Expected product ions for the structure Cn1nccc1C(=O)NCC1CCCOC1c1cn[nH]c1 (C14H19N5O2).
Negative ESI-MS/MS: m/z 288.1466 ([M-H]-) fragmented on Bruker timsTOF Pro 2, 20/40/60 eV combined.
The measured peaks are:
151.087:1.000
106.054:0.245
124.051:0.141
288.147:0.100
133.077:0.050
163.087:0.041
105.046:0.030
121.076:0.020
CCS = 170.6
